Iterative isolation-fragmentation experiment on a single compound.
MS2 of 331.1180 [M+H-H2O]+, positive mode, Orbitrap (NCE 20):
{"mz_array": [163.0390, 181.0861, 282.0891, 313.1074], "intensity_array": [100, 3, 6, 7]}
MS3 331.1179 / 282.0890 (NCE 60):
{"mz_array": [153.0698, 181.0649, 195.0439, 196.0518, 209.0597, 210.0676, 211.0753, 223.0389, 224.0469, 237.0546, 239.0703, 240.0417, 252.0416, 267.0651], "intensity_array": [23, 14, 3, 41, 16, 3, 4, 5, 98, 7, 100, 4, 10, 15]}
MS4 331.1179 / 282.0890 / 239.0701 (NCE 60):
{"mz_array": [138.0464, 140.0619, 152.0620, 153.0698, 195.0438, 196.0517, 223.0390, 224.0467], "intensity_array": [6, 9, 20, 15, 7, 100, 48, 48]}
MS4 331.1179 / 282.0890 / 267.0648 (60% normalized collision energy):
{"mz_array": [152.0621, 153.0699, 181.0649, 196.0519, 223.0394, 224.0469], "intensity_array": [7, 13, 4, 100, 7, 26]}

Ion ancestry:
C18H19O6+, minus CH5O2 gives C17H14O4+, minus C2H3O gives C15H11O3+
C18H19O6+, minus CH5O2 gives C17H14O4+, minus CH3 gives C16H11O4+
{"formula": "C18H20O7", "smiles": "COc1cc(C(O)c2cc3c(cc2CO)OCO3)cc(OC)c1OC"}
